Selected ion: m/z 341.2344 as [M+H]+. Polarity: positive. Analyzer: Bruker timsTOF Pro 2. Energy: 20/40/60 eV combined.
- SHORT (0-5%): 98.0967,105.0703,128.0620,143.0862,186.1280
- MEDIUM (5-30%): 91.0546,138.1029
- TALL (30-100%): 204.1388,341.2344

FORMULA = C20H28N4O
SMILES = C(c1nnc2n1CCCCC2)N1CCCC(CO)(c2ccccc2)C1
